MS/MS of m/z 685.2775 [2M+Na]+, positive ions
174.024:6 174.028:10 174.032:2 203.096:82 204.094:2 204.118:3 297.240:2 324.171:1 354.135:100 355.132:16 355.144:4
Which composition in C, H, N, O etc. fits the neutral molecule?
C16H18FN5O2
Predicted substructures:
methoxy, aniline nitrogen, urea, benzene ring, piperazine, pyrimidine, aryl fluoride
Structure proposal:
COc1cc(NC(=O)N2CCN(c3ccccc3F)CC2)ncn1
Best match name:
4-(2-fluorophenyl)-N-(6-methoxypyrimidin-4-yl)piperazine-1-carboxamide
MS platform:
Bruker timsTOF Pro 2
Which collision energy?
40 eV
Collision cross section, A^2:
279.2
